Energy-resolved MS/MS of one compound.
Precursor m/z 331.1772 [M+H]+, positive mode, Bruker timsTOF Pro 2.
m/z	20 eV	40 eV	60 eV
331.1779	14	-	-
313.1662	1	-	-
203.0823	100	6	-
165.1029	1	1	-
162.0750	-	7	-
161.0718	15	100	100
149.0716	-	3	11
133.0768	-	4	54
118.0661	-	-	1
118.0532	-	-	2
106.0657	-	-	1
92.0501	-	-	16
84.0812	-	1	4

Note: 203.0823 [C11H11N2O2+] is the top peak at low CE, replaced by 161.0718 [C9H9N2O+] once the energy is high.
Annotated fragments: 203.0823 C11H11N2O2+; 161.0718 C9H9N2O+; 149.0716 C8H9N2O+; 133.0768 C8H9N2+; 92.0501 C6H6N+
Predicted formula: C17H22N4O3
Enter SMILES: Cn1c(=O)n(CCC(=O)NC2CCCCNC2=O)c2ccccc21
Name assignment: 3-(3-methyl-2-oxo-2,3-dihydro-1H-1,3-benzodiazol-1-yl)-N-(2-oxoazepan-3-yl)propanamide
